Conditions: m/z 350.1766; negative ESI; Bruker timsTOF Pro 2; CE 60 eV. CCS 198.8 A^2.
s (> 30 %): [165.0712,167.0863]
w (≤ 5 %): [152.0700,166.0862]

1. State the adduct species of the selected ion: [M-H]-
2. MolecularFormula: C22H25NO3
3. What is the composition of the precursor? C22H24NO3-
4. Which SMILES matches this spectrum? O=C(O)C1CCC(C(=O)NCC(c2ccccc2)c2ccccc2)CC1
